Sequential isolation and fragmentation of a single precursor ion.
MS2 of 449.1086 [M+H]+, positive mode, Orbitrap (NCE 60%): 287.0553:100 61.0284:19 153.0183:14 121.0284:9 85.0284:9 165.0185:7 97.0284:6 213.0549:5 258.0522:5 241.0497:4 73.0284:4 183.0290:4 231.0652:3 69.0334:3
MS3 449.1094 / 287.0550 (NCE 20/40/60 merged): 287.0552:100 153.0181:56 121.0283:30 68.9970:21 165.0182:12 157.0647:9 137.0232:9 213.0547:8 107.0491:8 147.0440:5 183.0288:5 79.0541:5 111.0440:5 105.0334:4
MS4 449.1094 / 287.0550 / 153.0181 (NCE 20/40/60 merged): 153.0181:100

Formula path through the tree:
C21H21O11+, minus C6H10O5 gives C15H11O6+
FORMULA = C21H20O11
SMILES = O=c1c(OC2OC(CO)C(O)C(O)C2O)c(-c2ccc(O)cc2)oc2cc(O)cc(O)c12
REPORTED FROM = Camellia sinensis, Phaseolus vulgaris, Ginkgo biloba, Humulus lupulus, among others
